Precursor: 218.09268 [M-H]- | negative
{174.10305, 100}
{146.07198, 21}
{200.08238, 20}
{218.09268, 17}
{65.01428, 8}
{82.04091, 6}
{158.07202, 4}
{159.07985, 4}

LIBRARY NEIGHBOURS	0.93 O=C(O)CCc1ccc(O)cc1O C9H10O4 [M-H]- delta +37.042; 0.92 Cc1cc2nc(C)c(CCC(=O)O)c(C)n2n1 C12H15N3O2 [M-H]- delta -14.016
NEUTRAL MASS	219.1008
FORMULA	C11H13N3O2
NEUTRAL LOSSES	H2O (water) to 200.08238, CO2 (carbon dioxide) to 174.10305, C2H4O2 (acetic acid) to 158.07202
SMILES	Cc1nc2ccnn2c(C)c1CCC(=O)O
INSTRUMENT	Orbitrap ID-X, MSn scans merged into one pseudo-MS2
COLLISION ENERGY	stepped or merged NCE 20/30/40/60
